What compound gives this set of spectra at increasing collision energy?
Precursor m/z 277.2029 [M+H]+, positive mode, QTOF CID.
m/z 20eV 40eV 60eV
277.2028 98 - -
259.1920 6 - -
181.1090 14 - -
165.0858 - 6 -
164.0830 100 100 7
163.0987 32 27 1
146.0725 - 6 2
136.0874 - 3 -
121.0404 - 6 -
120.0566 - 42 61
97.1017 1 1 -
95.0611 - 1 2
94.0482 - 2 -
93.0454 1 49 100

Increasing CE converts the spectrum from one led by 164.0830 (C8H10N3O+) to one led by 93.0454 (C5H5N2+).
fragments: 181.1090 C8H13N4O+; 164.0830 C8H10N3O+; 163.0987 C8H11N4+; 120.0566 C6H6N3+; 93.0454 C5H5N2+
formula: C15H24N4O
smiles: n1c(C(=O)NCCNC2CCCCCC2)ccnc1C
